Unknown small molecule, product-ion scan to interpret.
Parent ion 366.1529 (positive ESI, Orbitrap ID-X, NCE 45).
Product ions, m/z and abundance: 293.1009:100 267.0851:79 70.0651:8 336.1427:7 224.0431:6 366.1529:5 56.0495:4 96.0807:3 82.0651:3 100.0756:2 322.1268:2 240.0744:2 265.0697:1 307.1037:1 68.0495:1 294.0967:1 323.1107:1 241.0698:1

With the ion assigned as [M+H]+, the free molecule has mass 366.1529 - 1.0073 = 365.1456.
With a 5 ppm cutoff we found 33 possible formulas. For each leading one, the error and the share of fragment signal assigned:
C9H22F3N7O3S -0.2 ppm, 100%
C11H20FN7O6 -0.8 ppm, 100%
C17H18F3N5O -2.0 ppm, 100%
C12H24N5O6P -2.2 ppm, 100%
C14H19N7O5 +2.3 ppm, 100%
Fragment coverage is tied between C17H18F3N5O and C14H19N7O5; the assignment is C17H18F3N5O (-2.0 ppm, RDBE 10).
Top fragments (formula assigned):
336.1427 C16H17F3N5+, loss of formaldehyde (CH2O)
293.1009 C14H12F3N4+, loss of C3H7NO
267.0851 C12H10F3N4+, loss of C5H9NO
224.0431 C10H5F3N3+, loss of C7H14N2O
96.0807 C6H10N+, loss of C11H9F3N4O
70.0651 C4H8N+, loss of C13H11F3N4O
56.0495 C3H6N+, loss of C14H13F3N4O
For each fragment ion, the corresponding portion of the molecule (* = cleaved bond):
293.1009 *CCN(CC*)c1cc(C(F)(F)F)nc(-c2cccnc2)n1
224.0431 *c1cc(C(F)(F)F)nc(-c2cccnc2)n1
Solution: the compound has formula C17H18F3N5O and SMILES FC(F)(F)c1cc(N2CCN(C3COC3)CC2)nc(-c2cccnc2)n1.
